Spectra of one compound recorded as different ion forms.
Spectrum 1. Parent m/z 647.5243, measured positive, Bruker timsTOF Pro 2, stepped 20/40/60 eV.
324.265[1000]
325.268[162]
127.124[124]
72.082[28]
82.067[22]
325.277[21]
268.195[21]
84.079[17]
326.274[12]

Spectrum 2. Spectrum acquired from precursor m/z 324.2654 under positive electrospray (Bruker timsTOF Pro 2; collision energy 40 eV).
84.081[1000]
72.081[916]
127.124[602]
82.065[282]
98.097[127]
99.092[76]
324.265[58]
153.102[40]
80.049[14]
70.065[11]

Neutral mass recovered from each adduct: 323.2585 from 647.5243 as [2M+H]+; 323.2581 from 324.2654 as [M+H]+.
What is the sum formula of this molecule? C18H33N3O2
Give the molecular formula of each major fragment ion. from the [2M+H]+ precursor, 324.265 C18H34N3O2+; 127.124 C7H15N2+
What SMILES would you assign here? CC(C)(C)OC1CC(CCNC(=O)N2CCN3CCC2CC3)C1
